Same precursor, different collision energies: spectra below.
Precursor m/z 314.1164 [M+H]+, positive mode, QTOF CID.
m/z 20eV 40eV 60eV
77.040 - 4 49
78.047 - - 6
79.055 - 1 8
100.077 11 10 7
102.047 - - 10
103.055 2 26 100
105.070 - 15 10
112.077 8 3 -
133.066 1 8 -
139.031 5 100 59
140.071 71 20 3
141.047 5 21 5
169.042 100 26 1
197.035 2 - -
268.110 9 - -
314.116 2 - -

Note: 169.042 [C9H10ClO+] is the top peak at low CE, replaced by 103.055 [C8H7+] once the energy is high.
1. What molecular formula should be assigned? C15H20ClNO4
2. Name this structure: 4-[2-(4-chloro-3,5-dimethylphenoxy)acetamido]pentanoic acid
3. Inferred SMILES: Cc1cc(OCC(=O)NC(C)CCC(=O)O)cc(C)c1Cl
